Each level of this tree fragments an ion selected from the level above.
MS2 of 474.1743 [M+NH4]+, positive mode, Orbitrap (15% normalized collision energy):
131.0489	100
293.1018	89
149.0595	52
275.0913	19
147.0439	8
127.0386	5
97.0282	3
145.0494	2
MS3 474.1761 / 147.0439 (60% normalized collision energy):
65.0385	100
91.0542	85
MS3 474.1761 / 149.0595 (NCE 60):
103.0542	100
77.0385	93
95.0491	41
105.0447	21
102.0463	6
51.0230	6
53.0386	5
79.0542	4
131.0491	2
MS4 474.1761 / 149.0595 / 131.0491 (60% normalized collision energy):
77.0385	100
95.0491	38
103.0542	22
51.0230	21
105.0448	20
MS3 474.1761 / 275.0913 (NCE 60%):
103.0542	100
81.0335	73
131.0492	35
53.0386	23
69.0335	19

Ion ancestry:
C24H28NO9+, minus C15H21NO7 gives C9H7O2+
C24H28NO9+, minus C15H19NO7 gives C9H9O2+, minus H2O gives C9H7O+
C24H28NO9+, minus C9H13NO4 gives C15H15O5+
FORMULA	C24H24O9
CLASS	Cinnamic acids and derivatives / Cinnamic acid esters
SMILES	O=C(C=Cc1ccc(O)cc1)OCC1OC(OC(=O)C=Cc2ccccc2)C(O)C(O)C1O
